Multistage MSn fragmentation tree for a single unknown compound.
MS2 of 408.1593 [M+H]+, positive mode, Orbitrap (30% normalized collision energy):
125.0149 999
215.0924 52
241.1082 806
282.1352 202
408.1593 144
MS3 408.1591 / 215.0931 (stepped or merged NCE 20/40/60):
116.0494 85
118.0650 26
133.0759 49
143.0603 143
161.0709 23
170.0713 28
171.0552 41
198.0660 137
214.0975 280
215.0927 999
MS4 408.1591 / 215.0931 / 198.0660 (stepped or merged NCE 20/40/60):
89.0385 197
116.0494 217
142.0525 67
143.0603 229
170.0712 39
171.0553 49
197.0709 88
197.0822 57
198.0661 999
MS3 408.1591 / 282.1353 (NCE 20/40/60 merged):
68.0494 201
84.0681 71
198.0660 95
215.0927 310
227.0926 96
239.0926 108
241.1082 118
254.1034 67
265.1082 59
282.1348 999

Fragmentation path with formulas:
C22H23ClN5O+, minus C11H12ClN gives C11H11N4O+, minus H3N gives C11H8N3O+
C22H23ClN5O+, minus C7H7Cl gives C15H16N5O+
What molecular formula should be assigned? C22H22ClN5O
Translate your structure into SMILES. Cc1cc(C)c2c(n1)oc1c(N3CCN(Cc4ccc(Cl)cc4)CC3)ncnc12
